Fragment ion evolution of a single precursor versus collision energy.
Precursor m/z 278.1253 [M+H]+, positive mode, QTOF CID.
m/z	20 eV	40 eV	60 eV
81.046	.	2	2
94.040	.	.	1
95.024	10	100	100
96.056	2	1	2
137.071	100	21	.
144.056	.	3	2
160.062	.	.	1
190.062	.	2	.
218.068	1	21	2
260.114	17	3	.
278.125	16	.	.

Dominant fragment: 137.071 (C7H9N2O+) at low energy, 95.024 (C4H3N2O+) at high energy.
FORMULA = C12H15N5O3
SMILES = CC(C)n1ccc(C(=O)Nc2ccn(CC(=O)O)n2)n1
NAME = 2-{3-[1-(propan-2-yl)-1H-pyrazole-3-amido]-1H-pyrazol-1-yl}acetic acid
